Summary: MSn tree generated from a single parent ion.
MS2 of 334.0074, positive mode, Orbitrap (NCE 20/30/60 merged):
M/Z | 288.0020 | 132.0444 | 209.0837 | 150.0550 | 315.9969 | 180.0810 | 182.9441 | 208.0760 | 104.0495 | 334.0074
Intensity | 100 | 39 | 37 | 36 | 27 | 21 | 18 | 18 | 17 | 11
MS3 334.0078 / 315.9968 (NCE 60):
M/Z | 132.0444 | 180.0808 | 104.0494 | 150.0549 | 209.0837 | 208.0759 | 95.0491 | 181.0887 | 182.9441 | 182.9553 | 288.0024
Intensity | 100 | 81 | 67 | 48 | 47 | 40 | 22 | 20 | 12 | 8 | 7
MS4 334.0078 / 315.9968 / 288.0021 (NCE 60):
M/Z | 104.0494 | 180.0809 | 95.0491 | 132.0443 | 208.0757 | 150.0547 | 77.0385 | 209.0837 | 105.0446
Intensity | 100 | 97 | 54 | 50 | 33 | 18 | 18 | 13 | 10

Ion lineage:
C15H13BrNO3+, minus H2O gives C15H11BrNO2+, minus CO gives C14H11BrNO+
1. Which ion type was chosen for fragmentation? [M+H]+
2. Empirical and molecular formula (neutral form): C15H12BrNO3
3. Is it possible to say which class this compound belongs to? Benzenoids > Benzene and substituted derivatives > Benzophenones
4. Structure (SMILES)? Nc1c(CC(=O)O)cccc1C(=O)c1ccc(Br)cc1
5. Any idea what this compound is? Bromfenac
